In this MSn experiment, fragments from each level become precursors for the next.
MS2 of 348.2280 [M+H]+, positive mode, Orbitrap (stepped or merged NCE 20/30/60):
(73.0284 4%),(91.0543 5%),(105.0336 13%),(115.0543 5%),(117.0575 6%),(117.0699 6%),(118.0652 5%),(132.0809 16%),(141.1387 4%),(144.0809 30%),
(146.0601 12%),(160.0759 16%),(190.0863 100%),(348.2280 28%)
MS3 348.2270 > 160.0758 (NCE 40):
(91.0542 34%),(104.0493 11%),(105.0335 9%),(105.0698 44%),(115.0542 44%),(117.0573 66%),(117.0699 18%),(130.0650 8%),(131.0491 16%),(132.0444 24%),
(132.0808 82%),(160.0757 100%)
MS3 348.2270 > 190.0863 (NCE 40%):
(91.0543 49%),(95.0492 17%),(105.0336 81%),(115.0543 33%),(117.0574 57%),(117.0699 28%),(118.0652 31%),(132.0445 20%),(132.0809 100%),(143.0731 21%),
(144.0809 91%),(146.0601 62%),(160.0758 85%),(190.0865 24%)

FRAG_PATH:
C19H30N3O3+ -(C9H20N2O2)-> C10H10NO+
C19H30N3O3+ -(C8H18N2O)-> C11H12NO2+
Q: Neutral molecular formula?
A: C19H29N3O3
Q: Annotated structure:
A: CC(C)(O)CN1CCN(C(=O)c2ccccc2N2CCOCC2)CC1
